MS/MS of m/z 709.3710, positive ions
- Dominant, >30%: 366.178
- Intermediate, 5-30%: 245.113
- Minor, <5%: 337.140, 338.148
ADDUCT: [2M+Na]+
FORMULA: C19H25N3O3
RDBE: 9
NAME: N-cyclohexyl-2-{5-[(2-ethylphenoxy)methyl]-1,2,4-oxadiazol-3-yl}acetamide
SMILES: CCc1ccccc1OCc1nc(CC(=O)NC2CCCCC2)no1
INSTRUMENT: Bruker timsTOF Pro 2
COLLISION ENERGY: stepped 20/40/60 eV
CCS: 262.1
